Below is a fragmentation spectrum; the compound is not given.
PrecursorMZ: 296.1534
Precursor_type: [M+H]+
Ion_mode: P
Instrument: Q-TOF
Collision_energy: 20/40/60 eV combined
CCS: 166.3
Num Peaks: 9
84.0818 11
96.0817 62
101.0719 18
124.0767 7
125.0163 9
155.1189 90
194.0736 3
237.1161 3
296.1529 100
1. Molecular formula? C15H22ClN3O
2. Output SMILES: CNC(=O)CN1CCC(NCc2ccccc2Cl)CC1
